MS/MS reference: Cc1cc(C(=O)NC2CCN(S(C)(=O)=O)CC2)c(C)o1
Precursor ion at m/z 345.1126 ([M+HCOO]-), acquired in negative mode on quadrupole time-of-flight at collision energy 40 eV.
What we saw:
78.9865 23 CH3O2S-
95.0505 26 C6H7O-
134.0589 4
137.0468 2
150.0910 7 C9H12NO-
164.0680 3
192.1003 13
206.1058 28
221.1294 100 C12H17N2O2-
254.1144 2
284.0831 56 C12H16N2O4S-
298.0934 3
299.1074 20 C13H19N2O4S-
299.1229 5
